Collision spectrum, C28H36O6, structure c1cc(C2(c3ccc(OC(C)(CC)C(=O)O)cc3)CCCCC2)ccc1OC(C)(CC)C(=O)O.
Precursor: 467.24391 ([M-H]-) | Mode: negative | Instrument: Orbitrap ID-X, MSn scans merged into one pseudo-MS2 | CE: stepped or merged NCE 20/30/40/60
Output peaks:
93.03447:4 (C6H5O-),99.04494:41 (C5H7O2-),145.06571:15 (C10H9O-),173.09682:16 (C12H13O-),197.06030:2,
198.06812:5 (C13H10O2-),223.07578:15,224.08359:9,267.13799:100 (C18H19O2-),367.18978:22 (C23H27O4-),
467.24174:34 (C28H35O6-)
